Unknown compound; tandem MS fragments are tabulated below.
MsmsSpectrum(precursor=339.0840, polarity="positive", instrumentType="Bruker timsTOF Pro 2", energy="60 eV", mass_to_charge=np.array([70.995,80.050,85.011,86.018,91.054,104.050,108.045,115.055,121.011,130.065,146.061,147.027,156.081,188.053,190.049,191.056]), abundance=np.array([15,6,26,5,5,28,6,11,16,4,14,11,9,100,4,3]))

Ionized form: [M+H]+
Neutral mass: 338.0759
Determine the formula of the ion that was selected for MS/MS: C15H19N2O3S2+
Product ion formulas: 188.053 C11H10NS+
Which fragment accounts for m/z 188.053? C11H10NS+
Precursor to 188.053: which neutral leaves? C4H9NO3S
Composition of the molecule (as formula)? C15H18N2O3S2
Double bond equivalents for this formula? 8
Q: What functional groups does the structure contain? amide; benzene ring; thiazole
Known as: N,N-dimethyl-2-[(4-methyl-2-phenyl-1,3-thiazol-5-yl)methanesulfonyl]acetamide
Q: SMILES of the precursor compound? c1(CS(=O)(=O)CC(=O)N(C)C)sc(-c2ccccc2)nc1C
